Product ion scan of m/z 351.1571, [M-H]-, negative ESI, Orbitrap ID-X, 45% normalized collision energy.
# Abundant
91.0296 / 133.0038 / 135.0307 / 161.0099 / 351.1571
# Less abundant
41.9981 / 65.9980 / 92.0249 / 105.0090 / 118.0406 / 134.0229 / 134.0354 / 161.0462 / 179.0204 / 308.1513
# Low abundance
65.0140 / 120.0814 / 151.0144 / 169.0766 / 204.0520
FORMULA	C18H20N6O2
SMILES	Cc1cccc(N2CCN(C(=O)c3[nH]nc4c(=O)[nH]cnc34)CC2)c1C
